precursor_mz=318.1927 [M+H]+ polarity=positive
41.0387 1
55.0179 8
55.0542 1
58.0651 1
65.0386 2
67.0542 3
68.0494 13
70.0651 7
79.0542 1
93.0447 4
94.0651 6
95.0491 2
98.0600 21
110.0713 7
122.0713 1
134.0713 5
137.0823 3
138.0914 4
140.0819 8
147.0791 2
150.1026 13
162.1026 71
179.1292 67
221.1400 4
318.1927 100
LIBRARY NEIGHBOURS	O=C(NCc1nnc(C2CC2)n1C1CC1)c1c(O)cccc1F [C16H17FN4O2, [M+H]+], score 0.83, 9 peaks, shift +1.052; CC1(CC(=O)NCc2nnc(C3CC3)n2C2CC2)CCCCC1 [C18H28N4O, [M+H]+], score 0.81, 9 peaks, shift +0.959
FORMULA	C16H23N5O2
FRAGMENTS	179.1292 C9H15N4+; 162.1026 C9H12N3+; 150.1026 C8H12N3+; 110.0713 C5H8N3+; 98.0600 C5H8NO+; 70.0651 C4H8N+; 68.0494 C4H6N+; 55.0179 C3H3O+
SMILES	O=C(CC1CCCC(=O)N1)NCc1nnc(C2CC2)n1C1CC1
INSTRUMENT	Orbitrap ID-X, MSn scans merged into one pseudo-MS2
COLLISION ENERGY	merged NCE 20/40/45/60
